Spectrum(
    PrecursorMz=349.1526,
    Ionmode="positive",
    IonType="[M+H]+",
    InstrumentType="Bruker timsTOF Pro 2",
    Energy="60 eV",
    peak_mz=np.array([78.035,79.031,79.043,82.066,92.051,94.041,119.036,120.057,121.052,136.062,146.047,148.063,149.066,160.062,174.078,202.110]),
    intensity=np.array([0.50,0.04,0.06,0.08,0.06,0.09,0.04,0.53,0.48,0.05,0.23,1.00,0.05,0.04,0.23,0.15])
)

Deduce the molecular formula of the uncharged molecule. C17H16N8O. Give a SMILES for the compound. c1ccc(-c2noc(C3CCN(c4ccc5nncn5n4)CC3)n2)nc1.
